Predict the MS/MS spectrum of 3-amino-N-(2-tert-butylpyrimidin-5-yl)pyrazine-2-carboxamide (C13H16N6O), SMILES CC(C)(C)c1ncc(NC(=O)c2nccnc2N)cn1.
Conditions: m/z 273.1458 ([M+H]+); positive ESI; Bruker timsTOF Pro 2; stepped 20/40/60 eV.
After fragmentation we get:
Mass | intensity | Ion
94.0405 | 0.04 | C4H4N3+
96.0560 | 0.10 | C4H6N3+
122.0354 | 0.05 | C5H4N3O+
136.0877 | 0.03 | C7H10N3+
137.0953 | 0.04 | 
148.0513 | 0.08 | 
152.1188 | 0.11 | C8H14N3+
162.0671 | 0.06 | C8H8N3O+
163.0740 | 0.09 | 
178.0981 | 0.32 | C9H12N3O+
258.1222 | 0.03 | C12H14N6O+
273.1466 | 1.00 | C13H17N6O+
Collision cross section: 167.9
